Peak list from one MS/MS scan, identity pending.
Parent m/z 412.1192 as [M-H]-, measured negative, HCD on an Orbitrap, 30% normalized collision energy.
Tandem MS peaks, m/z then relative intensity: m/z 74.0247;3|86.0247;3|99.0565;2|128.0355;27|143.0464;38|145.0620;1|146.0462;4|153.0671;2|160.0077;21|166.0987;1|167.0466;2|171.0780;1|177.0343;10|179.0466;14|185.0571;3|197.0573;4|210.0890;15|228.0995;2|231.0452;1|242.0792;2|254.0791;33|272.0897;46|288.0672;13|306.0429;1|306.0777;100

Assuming [M-H]-, what neutral mass results? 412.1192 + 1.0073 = 413.1265 Da.
Candidates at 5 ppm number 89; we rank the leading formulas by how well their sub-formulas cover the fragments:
C14H23F3N5O2PS +0.6 ppm, 100%
C14H24FN3O8S -0.8 ppm, 100%
C12H18F3N7O6 -1.4 ppm, 100%
C17H23N3O7S +1.9 ppm, 100%
C15H23ClF3N5OS +0.2 ppm, 97%
Coverage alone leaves C17H23N3O7S and C12H18F3N7O6 tied. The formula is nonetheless C17H23N3O7S (+1.9 ppm, RDBE 8).
Assigned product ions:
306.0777 C10H16N3O6S-, loss of C7H6O
272.0897 C10H14N3O6-, loss of C7H8OS
254.0791 C10H12N3O5-, loss of C7H10O2S
143.0464 C5H7N2O3-, loss of C12H15NO4S
128.0355 C5H6NO3-, loss of C12H16N2O4S
Matched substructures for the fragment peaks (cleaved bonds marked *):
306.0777 *SCC(NC(=O)CCC(N)C(=O)O)C(=O)NCC(=O)O
272.0897 *CC(NC(=O)CCC(N)C(=O)O)C(=O)NCC(=O)O
143.0464 *NC(=O)CCC(N)C(=O)O
128.0355 *C(=O)CCC(N)C(=O)O
Here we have S-(4-Hydroxybenzyl)glutathione, C17H23N3O7S, whose SMILES is NC(CCC(=O)NC(CSCc1ccc(O)cc1)C(=O)NCC(=O)O)C(=O)O.
Ontology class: Organic acids and derivatives / Carboxylic acids and derivatives
